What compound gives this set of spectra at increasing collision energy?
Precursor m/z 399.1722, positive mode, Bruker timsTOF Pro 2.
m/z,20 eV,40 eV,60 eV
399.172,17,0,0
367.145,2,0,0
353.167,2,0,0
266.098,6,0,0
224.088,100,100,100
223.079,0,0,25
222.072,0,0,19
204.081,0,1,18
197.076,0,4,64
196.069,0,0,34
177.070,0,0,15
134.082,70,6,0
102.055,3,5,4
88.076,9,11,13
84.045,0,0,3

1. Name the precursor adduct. [M+H]+
2. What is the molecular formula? C22H23FN2O4
3. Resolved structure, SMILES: COCC(C)(NC(=O)CCc1c(-c2ccc(F)cc2)[nH]c2ccccc12)C(=O)O
4. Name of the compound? 2-{3-[2-(4-fluorophenyl)-1H-indol-3-yl]propanamido}-3-methoxy-2-methylpropanoic acid
